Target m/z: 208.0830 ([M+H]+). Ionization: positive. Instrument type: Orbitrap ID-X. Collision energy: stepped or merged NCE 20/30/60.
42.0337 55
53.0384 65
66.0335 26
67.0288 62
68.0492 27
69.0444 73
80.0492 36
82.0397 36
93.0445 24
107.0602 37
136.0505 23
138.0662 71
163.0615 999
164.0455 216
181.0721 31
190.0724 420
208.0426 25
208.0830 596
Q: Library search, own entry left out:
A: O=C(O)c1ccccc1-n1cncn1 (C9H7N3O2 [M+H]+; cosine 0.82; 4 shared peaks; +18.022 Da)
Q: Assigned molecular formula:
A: C8H9N5O2
Q: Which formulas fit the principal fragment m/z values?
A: 190.0724 C8H8N5O+; 107.0602 C6H7N2+; 80.0492 C5H6N+
Q: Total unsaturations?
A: 7
Q: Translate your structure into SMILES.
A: Cc1nn(C)c(-n2cncn2)c1C(=O)O
Q: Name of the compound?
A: 1,3-dimethyl-5-(1H-1,2,4-triazol-1-yl)-1H-pyrazole-4-carboxylic acid
